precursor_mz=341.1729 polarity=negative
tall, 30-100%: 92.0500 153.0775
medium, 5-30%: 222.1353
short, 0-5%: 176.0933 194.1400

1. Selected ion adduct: [M-H]-
2. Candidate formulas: C17H22N6O2 (-0.7 ppm), C16H26N2O6 (+3.2 ppm), C14H28F2N2O3S (+3.8 ppm), C22H27FS (-4.6 ppm); 21 CHNOPSFCl formulas within 5 ppm
3. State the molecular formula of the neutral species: C17H22N6O2
4. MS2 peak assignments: 222.1353 C10H16N5O-, 92.0500 C6H6N-
5. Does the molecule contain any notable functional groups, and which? urea, benzene ring, morpholine, pyrimidine
6. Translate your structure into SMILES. n1c(N2CCOCC2)ncc(NC(=O)Nc2ccccc2)c1N(C)C
7. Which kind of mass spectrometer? Orbitrap ID-X
8. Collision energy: NCE 30%
